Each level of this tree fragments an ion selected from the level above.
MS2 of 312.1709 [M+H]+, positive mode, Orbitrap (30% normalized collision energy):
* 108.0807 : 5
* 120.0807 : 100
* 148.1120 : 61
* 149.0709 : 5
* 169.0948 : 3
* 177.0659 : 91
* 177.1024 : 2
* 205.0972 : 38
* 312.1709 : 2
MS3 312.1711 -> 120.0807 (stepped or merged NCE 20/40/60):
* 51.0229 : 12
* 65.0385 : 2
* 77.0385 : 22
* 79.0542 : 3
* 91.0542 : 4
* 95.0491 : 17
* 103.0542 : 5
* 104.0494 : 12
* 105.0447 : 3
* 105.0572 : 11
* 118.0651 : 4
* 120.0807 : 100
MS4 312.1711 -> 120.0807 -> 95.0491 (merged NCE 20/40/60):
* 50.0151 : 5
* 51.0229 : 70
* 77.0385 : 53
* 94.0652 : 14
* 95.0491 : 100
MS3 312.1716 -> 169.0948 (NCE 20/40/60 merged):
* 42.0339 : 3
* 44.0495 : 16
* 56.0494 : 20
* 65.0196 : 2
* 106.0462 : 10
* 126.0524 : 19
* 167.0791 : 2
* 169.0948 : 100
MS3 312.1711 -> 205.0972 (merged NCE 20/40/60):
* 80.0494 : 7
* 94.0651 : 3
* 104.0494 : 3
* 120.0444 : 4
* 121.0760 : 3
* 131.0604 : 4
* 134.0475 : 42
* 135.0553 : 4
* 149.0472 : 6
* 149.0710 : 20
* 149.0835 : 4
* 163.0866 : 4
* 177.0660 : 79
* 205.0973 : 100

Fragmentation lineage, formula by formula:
C18H22N3O2+ -(C10H12N2O2)-> C8H10N+
C18H22N3O2+ -(C7H9N)-> C11H13N2O2+
Q: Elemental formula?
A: C18H21N3O2
Q: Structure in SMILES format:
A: C1Oc2cccc(NCCCN(C)c3ccccc3)c2NC1=O
